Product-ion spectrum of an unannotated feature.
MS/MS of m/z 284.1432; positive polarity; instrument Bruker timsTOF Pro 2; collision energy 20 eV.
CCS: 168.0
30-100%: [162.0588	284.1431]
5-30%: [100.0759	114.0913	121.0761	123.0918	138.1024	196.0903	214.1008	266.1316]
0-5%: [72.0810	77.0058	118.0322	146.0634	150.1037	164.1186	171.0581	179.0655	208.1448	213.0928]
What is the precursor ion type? [M+H]+
Molecular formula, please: C13H21N3O2S
2D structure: CCn1cc(C2CS(=O)CCN2C(=O)C(C)C)cn1
